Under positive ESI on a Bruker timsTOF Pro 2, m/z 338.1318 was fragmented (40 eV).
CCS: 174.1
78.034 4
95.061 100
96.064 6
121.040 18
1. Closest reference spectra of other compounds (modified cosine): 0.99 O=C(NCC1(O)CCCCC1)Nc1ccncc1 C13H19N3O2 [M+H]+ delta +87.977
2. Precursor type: [M+H]+
3. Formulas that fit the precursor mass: C11H20F5N3OS (-0.6 ppm), C16H17F2N3O3 (+2.2 ppm), C13H22Cl2FN5 (+2.7 ppm); 59 CHNOPSFCl formulas within 10 ppm
4. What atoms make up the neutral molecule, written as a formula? C16H17F2N3O3
5. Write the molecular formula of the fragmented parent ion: C16H18F2N3O3+
6. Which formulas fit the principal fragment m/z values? 121.040 C6H5N2O+; 95.061 C5H7N2+; 78.034 C5H4N+
7. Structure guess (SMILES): COc1ccc(CCNC(=O)Nc2ccncc2)cc1OC(F)F
